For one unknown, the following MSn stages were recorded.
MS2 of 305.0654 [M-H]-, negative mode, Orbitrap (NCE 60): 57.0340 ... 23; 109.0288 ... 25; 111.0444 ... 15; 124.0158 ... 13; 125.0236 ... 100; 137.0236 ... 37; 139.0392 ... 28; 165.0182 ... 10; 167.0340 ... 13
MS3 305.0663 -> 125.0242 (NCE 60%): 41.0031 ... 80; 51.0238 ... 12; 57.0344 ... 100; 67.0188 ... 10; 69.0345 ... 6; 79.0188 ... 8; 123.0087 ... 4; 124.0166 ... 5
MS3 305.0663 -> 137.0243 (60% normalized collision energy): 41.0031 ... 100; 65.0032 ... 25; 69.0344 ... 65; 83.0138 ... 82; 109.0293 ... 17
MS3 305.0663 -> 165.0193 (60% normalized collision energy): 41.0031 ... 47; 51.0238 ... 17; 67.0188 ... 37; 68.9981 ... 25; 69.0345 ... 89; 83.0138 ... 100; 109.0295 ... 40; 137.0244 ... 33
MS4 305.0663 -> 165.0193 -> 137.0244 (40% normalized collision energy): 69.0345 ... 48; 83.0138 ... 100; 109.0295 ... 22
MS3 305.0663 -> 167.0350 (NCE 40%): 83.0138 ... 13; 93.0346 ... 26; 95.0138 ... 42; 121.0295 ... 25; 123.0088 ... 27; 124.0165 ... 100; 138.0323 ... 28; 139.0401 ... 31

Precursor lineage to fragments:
C15H13O7- -(C9H8O4)-> C6H5O3-
C15H13O7- -(C8H8O4)-> C7H5O3-
C15H13O7- -(C7H8O3)-> C8H5O4- -(CO)-> C7H5O3-
C15H13O7- -(C7H6O3)-> C8H7O4-
Question: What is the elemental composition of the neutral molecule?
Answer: C15H14O7
Question: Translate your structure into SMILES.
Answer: Oc1cc(O)c2c(c1)OC(c1cc(O)c(O)c(O)c1)C(O)C2
Question: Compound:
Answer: (+)-Gallocatechin
Question: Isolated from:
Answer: Camellia sinensis, Vitis vinifera, Acacia mearnsii, among others
